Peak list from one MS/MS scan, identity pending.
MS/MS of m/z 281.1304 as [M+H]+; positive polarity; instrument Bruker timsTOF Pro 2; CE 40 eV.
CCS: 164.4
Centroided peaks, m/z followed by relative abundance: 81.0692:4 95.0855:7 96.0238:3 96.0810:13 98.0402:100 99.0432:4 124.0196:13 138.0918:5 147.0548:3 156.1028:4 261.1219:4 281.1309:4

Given [M+H]+, one obtains M = 281.1304 - 1.0073 = 280.1231 Da.
Note: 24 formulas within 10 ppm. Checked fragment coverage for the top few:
C7H17FN8OS +0.4 ppm, 92%
C11H18F2N2O4 -1.2 ppm, 88%
C14H17FN2O3 +2.9 ppm, 100%
C8H18FN6O2P +6.6 ppm, 92%
C7H14F2N8O2 +8.4 ppm, 89%
Top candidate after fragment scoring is C14H17FN2O3 at +2.9 ppm with RDBE 7.
Going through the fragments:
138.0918 C8H12NO+, loss of C6H6FNO2
124.0196 C6H3FNO+, loss of C8H15NO2
98.0402 C5H5FN+, loss of C9H13NO3
96.0810 C6H10N+, loss of C8H8FNO3
95.0855 C7H11+, loss of C7H7FN2O3
Proposed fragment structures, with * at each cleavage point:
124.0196 *C(=O)c1ccncc1F
98.0402 *c1ccncc1F
96.0810 *C1CCCN(*)CC1
Identified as O=C(O)CC1CCCN(C(=O)c2ccncc2F)CC1 (molecular formula C14H17FN2O3).
